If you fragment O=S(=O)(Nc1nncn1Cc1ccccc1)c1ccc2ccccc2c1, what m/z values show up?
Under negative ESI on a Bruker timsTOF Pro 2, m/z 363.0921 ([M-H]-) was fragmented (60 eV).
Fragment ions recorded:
#m/z	интенсивность	отнесение
103.968	0.092
127.055	1.000	C10H7-
143.050	0.289
167.062	0.378
191.017	0.196	C10H7O2S-
207.067	0.072
231.024	0.450
271.030	0.047	C12H7N4O2S-
Ion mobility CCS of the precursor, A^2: 189.0
